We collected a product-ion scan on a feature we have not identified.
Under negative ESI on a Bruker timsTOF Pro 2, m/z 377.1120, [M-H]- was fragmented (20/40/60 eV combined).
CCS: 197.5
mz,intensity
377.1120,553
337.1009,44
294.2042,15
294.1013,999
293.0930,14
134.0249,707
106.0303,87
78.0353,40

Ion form [M-H]-; neutral M computed as 377.1120 + 1.0073 = 378.1193.
formula_candidates=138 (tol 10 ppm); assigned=C19H17F3N2O3; error=+0.4 ppm; rdbe=11
Fragment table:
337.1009 C19H14FN2O3-, loss of F2H2
294.1013 C17H14N2O3-, loss of C2H2F3
134.0249 C7H4NO2-, loss of C12H12F3NO
106.0303 C6H4NO-, loss of C13H12F3NO2
78.0353 C5H4N-, loss of C14H12F3NO3
Solution: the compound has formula C19H17F3N2O3 and SMILES O=C(Nc1ccc(OCC(F)(F)F)cc1)c1cccc(N2CCCC2=O)c1.
